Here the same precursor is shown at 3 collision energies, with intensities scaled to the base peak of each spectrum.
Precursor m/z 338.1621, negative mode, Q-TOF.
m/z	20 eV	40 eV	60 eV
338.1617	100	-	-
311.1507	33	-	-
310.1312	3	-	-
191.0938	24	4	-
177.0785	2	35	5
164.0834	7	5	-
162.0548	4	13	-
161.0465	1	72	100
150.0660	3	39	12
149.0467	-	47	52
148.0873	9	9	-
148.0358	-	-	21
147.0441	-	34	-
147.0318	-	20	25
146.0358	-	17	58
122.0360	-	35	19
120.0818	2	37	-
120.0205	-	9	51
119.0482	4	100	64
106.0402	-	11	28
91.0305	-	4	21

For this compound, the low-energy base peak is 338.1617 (C18H20N5O2-) and the high-energy base peak is 161.0465 (C7H5N4O-).
{"adduct": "[M-H]-", "fragments": "191.0938 C9H11N4O-; 177.0785 C8H9N4O-; 161.0465 C7H5N4O-; 149.0467 C6H5N4O-; 147.0318 C6H3N4O-; 146.0358 C7H4N3O-; 122.0360 C5H4N3O-; 120.0818 C8H10N-", "formula": "C18H21N5O2", "smiles": "CCN(CC(=O)Nc1c(C)cccc1C)c1ncnc2onc(C)c12"}
